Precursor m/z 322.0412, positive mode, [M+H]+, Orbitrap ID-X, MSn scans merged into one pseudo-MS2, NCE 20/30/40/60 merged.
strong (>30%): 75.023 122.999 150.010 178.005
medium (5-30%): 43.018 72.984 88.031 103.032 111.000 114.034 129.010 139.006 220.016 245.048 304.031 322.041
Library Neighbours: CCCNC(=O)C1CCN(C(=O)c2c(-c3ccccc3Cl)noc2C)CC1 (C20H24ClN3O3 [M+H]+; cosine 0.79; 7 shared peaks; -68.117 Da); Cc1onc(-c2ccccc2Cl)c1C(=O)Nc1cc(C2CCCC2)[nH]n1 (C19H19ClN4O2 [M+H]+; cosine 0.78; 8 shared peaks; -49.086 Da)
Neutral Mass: 321.0339
Formula: C14H12ClN3O2S
Fragments: 304.031 C14H11ClN3OS+; 220.016 C11H7ClNO2+; 178.005 C9H5ClNO+; 150.010 C8H5ClN+; 111.000 C6H4Cl+; 103.032 C3H7N2S+; 75.023 C6H3+
Smiles: c1(-c2noc(C)c2C(=O)NC2=NCCS2)ccccc1Cl
Name: 3-(2-chlorophenyl)-N-(4,5-dihydro-1,3-thiazol-2-yl)-5-methyl-1,2-oxazole-4-carboxamide
